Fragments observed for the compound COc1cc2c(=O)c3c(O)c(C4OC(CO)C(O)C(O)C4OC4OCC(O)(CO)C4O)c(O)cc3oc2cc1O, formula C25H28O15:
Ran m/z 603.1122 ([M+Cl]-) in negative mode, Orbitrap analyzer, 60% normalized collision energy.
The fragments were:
272.033   100
297.041   95
59.013   84
282.017   68
345.062   61
315.052   53
286.049   40
71.013   40
89.024   28
271.025   22
273.040   20
327.051   17
330.038   15
259.025   12
258.017   11
285.041   11
